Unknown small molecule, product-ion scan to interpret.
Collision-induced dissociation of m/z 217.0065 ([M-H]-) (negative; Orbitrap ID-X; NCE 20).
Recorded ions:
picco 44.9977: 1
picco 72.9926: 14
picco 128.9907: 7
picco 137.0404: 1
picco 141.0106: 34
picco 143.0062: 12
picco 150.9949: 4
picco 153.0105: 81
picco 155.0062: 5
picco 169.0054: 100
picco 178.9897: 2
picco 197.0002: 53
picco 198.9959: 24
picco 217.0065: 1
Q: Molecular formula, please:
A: C9H8ClFO3
Q: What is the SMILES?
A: c1ccc(Cl)c(CC(O)C(=O)O)c1F
